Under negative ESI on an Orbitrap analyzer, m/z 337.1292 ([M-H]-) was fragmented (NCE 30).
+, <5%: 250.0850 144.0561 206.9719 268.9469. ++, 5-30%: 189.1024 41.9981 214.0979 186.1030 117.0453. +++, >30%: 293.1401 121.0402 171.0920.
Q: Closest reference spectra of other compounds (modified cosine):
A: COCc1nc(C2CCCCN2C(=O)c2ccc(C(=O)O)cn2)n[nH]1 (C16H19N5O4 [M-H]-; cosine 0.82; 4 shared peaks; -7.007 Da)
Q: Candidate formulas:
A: C11H15FN10O2 (+0.4 ppm), C11H23FN6OS2 (+1.8 ppm), C18H23FO3S (+3.8 ppm), C18H18N4O3 (-4.2 ppm); 30 CHNOPSFCl formulas within 5 ppm
Q: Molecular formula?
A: C18H18N4O3
Q: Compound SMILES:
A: OC(=O)c1ccc(C(=O)NC(c2nc3ccccc3[nH]2)C(C)C)nc1
